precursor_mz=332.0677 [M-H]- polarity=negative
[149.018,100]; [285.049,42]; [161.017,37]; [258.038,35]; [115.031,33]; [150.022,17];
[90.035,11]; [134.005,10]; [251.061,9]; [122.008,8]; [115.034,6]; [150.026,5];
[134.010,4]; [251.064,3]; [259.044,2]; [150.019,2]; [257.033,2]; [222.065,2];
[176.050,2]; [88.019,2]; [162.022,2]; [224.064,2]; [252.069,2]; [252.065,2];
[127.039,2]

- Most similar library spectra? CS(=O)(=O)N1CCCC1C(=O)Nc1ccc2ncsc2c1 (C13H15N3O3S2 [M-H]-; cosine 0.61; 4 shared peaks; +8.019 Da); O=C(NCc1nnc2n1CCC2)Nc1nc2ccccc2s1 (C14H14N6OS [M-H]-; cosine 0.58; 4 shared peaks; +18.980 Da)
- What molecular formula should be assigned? C16H13F2N3OS
- Formula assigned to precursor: C16H12F2N3OS-
- Which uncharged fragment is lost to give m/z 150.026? C9H6F2NO
- Predicted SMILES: Cc1cc(F)c(C(=O)N2CCc3c(sc(N)c3C#N)C2)cc1F
- Instrument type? Bruker timsTOF Pro 2
- Energy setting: 40 eV
- Collision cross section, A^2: 175.6
